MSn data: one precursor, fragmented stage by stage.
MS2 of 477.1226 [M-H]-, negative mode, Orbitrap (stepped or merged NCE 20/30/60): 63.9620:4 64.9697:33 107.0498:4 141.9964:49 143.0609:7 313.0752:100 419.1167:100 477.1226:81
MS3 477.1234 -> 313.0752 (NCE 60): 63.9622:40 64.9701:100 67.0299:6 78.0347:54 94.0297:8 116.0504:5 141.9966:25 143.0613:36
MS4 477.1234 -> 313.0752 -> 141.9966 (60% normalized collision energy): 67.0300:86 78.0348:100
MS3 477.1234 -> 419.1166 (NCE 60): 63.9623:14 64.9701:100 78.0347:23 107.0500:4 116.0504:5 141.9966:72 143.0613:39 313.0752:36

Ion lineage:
C24H21N4O5S- -(C9H8O3)-> C15H13N4O2S- -(C10H9N3)-> C5H4NO2S-
C24H21N4O5S- -(C2H2O2)-> C22H19N4O3S-
- What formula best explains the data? C24H22N4O5S
- Structure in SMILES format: O=C(O)COc1cccc(CN(Cc2ccc(-n3cccn3)cc2)S(=O)(=O)c2cccnc2)c1
- Chemical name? Taprenepag
